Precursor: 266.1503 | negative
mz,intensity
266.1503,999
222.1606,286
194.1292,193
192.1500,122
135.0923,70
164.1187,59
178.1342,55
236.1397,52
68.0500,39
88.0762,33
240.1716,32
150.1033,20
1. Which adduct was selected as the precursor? [M-H]-
2. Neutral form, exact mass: 267.1583
3. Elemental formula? C13H21N3O3
4. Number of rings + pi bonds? 5
5. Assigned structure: CCN(CCO)c1cc(C(C)(C)C)nc(C(=O)O)n1
6. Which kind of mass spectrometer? Orbitrap ID-X
7. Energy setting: NCE 20/30/60 merged
